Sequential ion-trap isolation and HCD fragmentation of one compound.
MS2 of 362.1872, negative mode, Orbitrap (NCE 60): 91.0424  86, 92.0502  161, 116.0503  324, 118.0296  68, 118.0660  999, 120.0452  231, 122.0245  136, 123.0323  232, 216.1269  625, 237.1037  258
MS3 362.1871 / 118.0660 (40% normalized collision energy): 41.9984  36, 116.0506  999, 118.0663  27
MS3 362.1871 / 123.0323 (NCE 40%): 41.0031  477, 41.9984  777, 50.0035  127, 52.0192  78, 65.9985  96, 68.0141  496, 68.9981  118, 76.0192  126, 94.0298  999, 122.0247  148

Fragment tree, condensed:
C22H24N3O2-, minus C14H16N2O2 gives C8H8N-
Q: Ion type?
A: [M-H]-
Q: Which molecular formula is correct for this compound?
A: C22H25N3O2
Q: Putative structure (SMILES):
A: O=C(CCC1CCNC1)Nc1ccc(C(=O)N2CCc3ccccc32)cc1
